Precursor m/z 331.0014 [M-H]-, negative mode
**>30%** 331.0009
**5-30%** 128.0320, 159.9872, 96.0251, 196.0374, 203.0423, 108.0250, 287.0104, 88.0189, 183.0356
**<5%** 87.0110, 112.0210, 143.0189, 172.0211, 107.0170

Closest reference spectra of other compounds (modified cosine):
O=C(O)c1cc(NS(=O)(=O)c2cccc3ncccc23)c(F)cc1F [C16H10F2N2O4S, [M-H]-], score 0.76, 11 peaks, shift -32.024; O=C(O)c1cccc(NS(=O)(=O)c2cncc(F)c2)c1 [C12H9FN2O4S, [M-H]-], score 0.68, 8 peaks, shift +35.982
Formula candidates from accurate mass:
C12H7F3N2O4S (+2.5 ppm), C11H10Cl2F4N2O (-5.9 ppm), C8H9F4N4O2PS (-10.0 ppm); 122 CHNOPSFCl formulas within 10 ppm
Assigned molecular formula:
C12H7F3N2O4S
Interpret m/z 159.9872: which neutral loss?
C7H3F2NO2
Give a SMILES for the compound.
O=C(O)c1cc(NS(=O)(=O)c2cncc(F)c2)c(F)cc1F
MS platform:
Bruker timsTOF Pro 2
Energy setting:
stepped 20/40/60 eV
CCS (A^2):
161.3
